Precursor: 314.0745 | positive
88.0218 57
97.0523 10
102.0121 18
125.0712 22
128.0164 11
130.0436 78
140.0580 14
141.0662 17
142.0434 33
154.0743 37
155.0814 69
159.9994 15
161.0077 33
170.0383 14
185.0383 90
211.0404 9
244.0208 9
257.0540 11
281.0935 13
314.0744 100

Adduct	[M+H]+
Candidate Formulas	C10H14ClF6NO (+1.3 ppm), C11H15N5O2S2 (+1.6 ppm), C8H16FN5O3S2 (-2.0 ppm), C10H20ClN3O2S2 (-4.2 ppm), C21H12ClN (+4.5 ppm); 62 CHNOPSFCl formulas within 10 ppm
Formula	C11H15N5O2S2
Smiles	C(C)Nc1nnc(SCc2cc(=O)n(C)c(=O)n2C)s1
Instrument	Bruker timsTOF Pro 2
Collision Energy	20/40/60 eV combined
Ccs	165.9
